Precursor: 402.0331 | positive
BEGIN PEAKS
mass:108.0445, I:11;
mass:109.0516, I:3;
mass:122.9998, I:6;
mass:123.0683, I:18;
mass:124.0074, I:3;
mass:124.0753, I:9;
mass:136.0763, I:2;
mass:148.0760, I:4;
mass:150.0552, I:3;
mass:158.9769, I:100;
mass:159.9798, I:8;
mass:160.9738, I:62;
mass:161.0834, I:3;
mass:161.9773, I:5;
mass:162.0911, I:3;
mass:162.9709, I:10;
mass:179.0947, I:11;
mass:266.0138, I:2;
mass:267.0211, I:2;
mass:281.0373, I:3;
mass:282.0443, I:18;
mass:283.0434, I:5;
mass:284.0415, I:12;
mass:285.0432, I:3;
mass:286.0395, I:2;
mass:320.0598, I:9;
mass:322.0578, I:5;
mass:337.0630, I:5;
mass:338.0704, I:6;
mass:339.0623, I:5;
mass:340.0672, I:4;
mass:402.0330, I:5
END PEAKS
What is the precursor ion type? [M+H]+
Predicted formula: C17H17Cl2NO4S
What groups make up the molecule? amide; sulfone; methoxy; benzene ring; aryl chloride
Any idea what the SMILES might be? COc1ccccc1NC(=O)C(C)S(=O)(=O)Cc1ccc(Cl)cc1Cl
Instrument: Bruker timsTOF Pro 2
Energy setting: stepped 20/40/60 eV
CCS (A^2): 176.5
